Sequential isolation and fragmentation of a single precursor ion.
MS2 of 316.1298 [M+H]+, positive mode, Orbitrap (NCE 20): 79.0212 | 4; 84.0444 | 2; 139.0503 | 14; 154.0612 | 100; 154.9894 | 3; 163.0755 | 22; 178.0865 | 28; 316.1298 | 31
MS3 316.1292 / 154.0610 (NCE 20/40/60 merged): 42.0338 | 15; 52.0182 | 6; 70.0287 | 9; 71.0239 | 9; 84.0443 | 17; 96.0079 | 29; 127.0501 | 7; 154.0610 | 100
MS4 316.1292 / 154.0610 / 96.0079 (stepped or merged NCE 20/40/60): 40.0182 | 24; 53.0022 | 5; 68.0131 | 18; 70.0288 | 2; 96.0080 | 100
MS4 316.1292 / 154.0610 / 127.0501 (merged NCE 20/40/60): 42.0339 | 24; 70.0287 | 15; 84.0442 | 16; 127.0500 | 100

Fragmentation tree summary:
C16H18N3O4+, minus C10H10O2 gives C6H8N3O2+, minus C2H6N2 gives C4H2NO2+
C16H18N3O4+, minus C10H10O2 gives C6H8N3O2+, minus CHN gives C5H7N2O2+
formula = C16H17N3O4
smiles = COc1ccc2c(c1)C(NC(=O)c1cnc(OC)nc1)CCO2
